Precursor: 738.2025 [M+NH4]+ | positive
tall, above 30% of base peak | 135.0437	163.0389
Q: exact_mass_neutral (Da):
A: 720.1690
Q: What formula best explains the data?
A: C36H32O16
Q: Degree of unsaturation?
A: 21
Q: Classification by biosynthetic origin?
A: Shikimates and Phenylpropanoids > Lignans > Neolignans
Q: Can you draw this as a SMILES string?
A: c1(O)cc(CC(OC(=O)C2C(C(=O)OC(Cc3ccc(O)c(O)c3)C(=O)O)C(c3ccc(O)c(O)c3)C2c2ccc(O)c(O)c2)C(=O)O)ccc1O
Q: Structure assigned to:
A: Sagerinic acid
Q: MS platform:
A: Orbitrap ID-X
Q: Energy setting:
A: NCE 60%
